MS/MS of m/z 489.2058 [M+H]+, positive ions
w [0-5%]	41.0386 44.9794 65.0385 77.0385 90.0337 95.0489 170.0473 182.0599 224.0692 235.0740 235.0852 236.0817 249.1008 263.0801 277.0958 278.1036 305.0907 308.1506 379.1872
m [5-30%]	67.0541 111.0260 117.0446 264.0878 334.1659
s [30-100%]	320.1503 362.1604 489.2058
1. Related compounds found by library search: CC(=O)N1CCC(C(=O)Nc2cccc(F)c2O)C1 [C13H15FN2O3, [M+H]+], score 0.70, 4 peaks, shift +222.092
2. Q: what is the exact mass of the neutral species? 488.1994
3. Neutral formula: C26H28N6O2S
4. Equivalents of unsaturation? 16
5. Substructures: amide; benzene ring; thiophene; pyrazole
6. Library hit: 3-[9-(4-butoxyphenyl)pyrazolo[1,5-a][1,2,4]triazolo[3,4-c]pyrazin-3-yl]-N-[2-(2-thienyl)ethyl]propanamide
7. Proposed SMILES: CCCCOc1ccc(-c2cc3c4nnc(CCC(=O)NCCc5cccs5)n4ccn3n2)cc1
8. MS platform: Orbitrap ID-X, MSn scans merged into one pseudo-MS2
9. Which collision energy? stepped or merged NCE 20/40/45/60
